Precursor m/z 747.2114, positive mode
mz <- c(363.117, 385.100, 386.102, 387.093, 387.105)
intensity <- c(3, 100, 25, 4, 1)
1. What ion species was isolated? [2M+Na]+
2. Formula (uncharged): C18H19FN2O3S
3. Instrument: Bruker timsTOF Pro 2
4. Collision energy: stepped 20/40/60 eV
5. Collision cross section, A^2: 265.5
